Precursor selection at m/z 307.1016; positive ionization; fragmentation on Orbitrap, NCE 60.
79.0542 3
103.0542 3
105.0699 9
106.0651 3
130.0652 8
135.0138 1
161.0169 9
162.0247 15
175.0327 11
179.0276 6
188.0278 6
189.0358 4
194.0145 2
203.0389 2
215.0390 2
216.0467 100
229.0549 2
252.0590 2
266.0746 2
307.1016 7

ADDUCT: [M+H]+
FORMULA: C17H14N4S
FRAGMENTS: 216.0467 C10H8N4S+, 105.0699 C8H9+, 103.0542 C8H7+
RDBE: 13
SMILES: c1ccc(CCc2nc3nccc(-c4ccsc4)n3n2)cc1
NAME: EiM08-30574
